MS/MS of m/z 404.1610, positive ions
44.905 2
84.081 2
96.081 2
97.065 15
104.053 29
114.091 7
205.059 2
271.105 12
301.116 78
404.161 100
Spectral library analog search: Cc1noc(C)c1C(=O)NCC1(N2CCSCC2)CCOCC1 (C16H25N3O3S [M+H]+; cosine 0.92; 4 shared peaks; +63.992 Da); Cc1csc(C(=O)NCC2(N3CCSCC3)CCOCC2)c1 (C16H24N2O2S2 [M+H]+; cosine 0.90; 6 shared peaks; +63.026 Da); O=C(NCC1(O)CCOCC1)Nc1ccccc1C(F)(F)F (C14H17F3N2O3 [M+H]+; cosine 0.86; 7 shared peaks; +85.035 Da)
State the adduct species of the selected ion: [M+H]+
Best-fit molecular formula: C18H24F3N3O2S
Annotate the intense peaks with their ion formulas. 301.116 C14H16F3N2O2+; 271.105 C13H14F3N2O+; 114.091 C6H12NO+; 104.053 C4H10NS+; 97.065 C6H9O+
Substructures: tertiary amine; urea; thioether; benzene ring; trifluoromethyl
Which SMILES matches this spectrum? C1CN(C2(CNC(=O)Nc3cccc(C(F)(F)F)c3)CCOCC2)CCS1
Instrument: Orbitrap ID-X
CE: NCE 20
